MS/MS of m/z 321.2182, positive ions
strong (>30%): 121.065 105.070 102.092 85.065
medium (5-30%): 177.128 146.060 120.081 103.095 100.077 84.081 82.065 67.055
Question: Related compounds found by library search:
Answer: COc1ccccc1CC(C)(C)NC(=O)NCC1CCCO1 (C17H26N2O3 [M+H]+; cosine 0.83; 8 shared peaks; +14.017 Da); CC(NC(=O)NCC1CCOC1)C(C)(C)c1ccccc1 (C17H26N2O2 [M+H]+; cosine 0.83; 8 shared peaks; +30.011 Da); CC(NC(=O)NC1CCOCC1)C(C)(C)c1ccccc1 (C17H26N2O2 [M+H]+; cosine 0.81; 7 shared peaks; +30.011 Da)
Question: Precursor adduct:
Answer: [M+H]+
Question: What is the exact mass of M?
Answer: 320.2100
Question: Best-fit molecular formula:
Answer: C18H28N2O3
Question: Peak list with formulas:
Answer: 146.060 C9H8NO+; 121.065 C8H9O+; 105.070 C8H9+; 102.092 C5H12NO+; 85.065 C5H9O+
Question: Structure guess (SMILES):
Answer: CC(C)(C)OCc1cccc(CNC(=O)NCC2CCCO2)c1
Question: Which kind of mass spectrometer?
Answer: Bruker timsTOF Pro 2
Question: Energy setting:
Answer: 40 eV
Question: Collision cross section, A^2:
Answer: 179.2
